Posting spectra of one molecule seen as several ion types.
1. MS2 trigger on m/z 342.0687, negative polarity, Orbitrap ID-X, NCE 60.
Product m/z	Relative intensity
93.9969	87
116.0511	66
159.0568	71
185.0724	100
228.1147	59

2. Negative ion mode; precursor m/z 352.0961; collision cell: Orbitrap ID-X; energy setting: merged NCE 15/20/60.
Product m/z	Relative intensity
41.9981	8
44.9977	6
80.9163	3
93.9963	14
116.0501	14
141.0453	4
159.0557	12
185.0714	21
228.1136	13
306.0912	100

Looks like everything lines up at 307.0993 from 342.0687 as [M+Cl]-; 307.0979 from 352.0961 as [M+HCOO]- neutral.
{"formula": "C14H17N3O3S", "fragments": "from the [M+Cl]- precursor, 228.1147 C13H14N3O-, 185.0724 C11H9N2O-, 159.0568 C9H7N2O-, 116.0511 C8H6N-, 93.9969 CH4NO2S-", "smiles": "CS(=O)(=O)N1CCN(C(=O)c2cccc3cc[nH]c23)CC1"}
